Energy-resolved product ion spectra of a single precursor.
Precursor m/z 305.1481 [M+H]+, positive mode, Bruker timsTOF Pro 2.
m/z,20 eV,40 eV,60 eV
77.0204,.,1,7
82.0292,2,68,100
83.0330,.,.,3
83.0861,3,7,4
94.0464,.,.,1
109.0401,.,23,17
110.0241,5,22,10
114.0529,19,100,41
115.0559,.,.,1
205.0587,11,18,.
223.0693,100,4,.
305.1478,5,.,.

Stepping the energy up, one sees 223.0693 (C8H10F3N2O2+) lose its lead to 82.0292 (C4H4NO+).
Q: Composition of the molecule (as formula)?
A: C14H19F3N2O2
Q: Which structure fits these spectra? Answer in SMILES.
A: O=C(Cc1ccon1)N(CCC(F)(F)F)C1CCCCC1
